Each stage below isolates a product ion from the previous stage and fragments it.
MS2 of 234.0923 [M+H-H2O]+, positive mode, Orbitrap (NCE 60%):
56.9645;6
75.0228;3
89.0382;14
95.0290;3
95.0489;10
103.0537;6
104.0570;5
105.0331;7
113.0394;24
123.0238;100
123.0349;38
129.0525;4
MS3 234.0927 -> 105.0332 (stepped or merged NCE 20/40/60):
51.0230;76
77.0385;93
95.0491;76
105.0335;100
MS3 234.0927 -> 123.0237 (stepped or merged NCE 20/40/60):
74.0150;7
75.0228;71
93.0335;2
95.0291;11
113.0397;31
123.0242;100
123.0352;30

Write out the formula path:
C13H13FNO2+ -(C6H8FNO)-> C7H5O+
C13H13FNO2+ -(C6H9NO)-> C7H4FO+
Which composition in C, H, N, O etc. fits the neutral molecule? C13H14FNO3. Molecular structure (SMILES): O=C(O)C1CCCN(C(=O)c2ccccc2F)C1.
